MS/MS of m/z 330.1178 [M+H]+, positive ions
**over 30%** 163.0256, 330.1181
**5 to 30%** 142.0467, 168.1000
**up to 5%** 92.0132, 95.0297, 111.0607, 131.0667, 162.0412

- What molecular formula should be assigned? C13H14F3N5O2
- Main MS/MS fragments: 168.1000 C7H13F3N+; 163.0256 C6H3N4O2+
- Which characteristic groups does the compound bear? amide; piperidine; pyrazole; pyrimidine; trifluoromethyl
- Compound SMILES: CC1CCC(C(F)(F)F)CN1C(=O)c1n[nH]c2c(=O)[nH]cnc12
- Instrument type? Bruker timsTOF Pro 2
- Energy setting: 20/40/60 eV combined
- Collision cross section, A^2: 169.1
